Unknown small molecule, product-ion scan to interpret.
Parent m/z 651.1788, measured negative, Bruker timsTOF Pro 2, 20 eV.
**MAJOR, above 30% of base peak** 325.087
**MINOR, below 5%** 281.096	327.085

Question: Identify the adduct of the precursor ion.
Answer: [2M-H]-
Question: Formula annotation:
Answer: C14H18N2O5S
Question: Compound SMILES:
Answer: CCNS(=O)(=O)c1ccc(CNC(=O)C2(C(=O)O)CC2)cc1
